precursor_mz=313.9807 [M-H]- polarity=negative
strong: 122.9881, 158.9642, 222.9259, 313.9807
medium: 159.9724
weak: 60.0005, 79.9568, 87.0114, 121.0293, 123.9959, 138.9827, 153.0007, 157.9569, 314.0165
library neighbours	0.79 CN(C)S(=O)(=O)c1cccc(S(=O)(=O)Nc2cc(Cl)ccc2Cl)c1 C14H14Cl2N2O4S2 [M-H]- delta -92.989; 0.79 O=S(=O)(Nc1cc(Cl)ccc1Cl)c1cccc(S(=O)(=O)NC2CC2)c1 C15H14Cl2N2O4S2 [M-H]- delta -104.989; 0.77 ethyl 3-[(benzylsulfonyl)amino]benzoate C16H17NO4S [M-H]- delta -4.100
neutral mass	314.9888
candidate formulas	C10H7FN3O4PS (+0.3 ppm), C8H10FNO7S2 (-0.9 ppm), C13H11Cl2NO2S (-2.5 ppm); 34 CHNOPSFCl formulas within 5 ppm
formula	C13H11Cl2NO2S
rdbe	8
smiles	c1cc(NS(=O)(=O)Cc2ccccc2)c(Cl)cc1Cl
instrument	Orbitrap ID-X, MSn scans merged into one pseudo-MS2
collision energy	NCE 20/30/40/60 merged
